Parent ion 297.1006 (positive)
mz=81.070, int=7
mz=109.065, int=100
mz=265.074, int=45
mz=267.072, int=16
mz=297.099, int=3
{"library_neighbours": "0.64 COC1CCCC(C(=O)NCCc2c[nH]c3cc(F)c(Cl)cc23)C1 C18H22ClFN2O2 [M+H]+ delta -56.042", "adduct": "[M+H]+", "formula": "C14H17ClN2O3", "fragments": "265.074 C13H14ClN2O2+; 109.065 C7H9O+; 81.070 C6H9+", "rdbe": "7", "smiles": "COC(=O)C1CCCCC1NC(=O)c1ccc(Cl)cn1", "instrument": "Bruker timsTOF Pro 2", "collision_energy": "20 eV", "ccs": "165.3"}
